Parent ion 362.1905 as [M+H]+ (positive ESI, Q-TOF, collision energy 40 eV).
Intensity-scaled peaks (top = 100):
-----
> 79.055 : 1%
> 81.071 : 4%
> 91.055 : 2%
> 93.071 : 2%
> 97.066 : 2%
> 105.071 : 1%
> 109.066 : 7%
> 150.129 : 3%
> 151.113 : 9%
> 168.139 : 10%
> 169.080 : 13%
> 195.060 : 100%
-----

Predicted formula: C19H27N3O2S. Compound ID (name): N-{4H,5H,6H,7H,8H-cyclohepta[d][1,3]thiazol-2-yl}-1-(oxolan-2-yl)-2-azaspiro[3.3]heptane-2-carboxamide. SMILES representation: O=C(Nc1nc2c(s1)CCCCC2)N1CC2(CCC2)C1C1CCCO1.
